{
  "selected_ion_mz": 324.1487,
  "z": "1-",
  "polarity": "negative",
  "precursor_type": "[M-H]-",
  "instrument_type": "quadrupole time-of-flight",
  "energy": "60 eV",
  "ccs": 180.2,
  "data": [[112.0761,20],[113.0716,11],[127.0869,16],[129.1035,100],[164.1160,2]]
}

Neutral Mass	325.1557
Precursor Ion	C16H23ClN3O2-
Fragments	129.1035 C6H13N2O-; 127.0869 C6H11N2O-; 113.0716 C5H9N2O-; 112.0761 C6H10NO-
Formula	C16H24ClN3O2
Rdbe	6
Groups	amide; urea; benzene ring; aryl chloride
Smiles	CCCNC(=O)C(C)NC(=O)NC(CC)c1ccc(Cl)cc1
